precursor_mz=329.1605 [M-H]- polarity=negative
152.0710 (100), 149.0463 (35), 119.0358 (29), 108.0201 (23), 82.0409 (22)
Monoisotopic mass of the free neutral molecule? 330.1692. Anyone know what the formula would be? C17H22N4O3. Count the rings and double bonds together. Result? 9. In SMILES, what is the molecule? CC(C1CC1)n1nccc1NC(=O)c1coc(C2CCOCC2)n1. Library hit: N-[1-(1-cyclopropylethyl)-1H-pyrazol-5-yl]-2-(oxan-4-yl)-1,3-oxazole-4-carboxamide. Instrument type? Orbitrap ID-X. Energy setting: NCE 60.
